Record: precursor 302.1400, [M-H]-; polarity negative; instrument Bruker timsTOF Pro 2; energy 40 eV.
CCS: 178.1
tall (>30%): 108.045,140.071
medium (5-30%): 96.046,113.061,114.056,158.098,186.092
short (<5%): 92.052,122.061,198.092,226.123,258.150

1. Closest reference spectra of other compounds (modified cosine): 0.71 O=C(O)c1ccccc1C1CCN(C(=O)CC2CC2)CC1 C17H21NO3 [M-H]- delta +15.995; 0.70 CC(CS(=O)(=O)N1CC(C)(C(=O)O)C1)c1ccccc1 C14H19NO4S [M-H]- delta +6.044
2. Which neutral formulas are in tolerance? C17H21NO4 (+0.7 ppm), C12H22ClN5O2 (+3.5 ppm), C11H22N5O3P (+4.1 ppm), C7H23Cl2N9 (+6.4 ppm), C17H22ClN3 (-9.7 ppm); 23 CHNOPSFCl formulas within 10 ppm
3. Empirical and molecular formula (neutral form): C17H21NO4
4. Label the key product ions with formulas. 186.092 C12H12NO-; 140.071 C7H10NO2-; 114.056 C5H8NO2-; 113.061 C6H9O2-; 108.045 C6H6NO-
5. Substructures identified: carboxylic acid, amide, methoxy, benzene ring, piperidine
6. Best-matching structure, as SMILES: COC1(C(=O)N2CCC(c3ccccc3C(=O)O)CC2)CC1
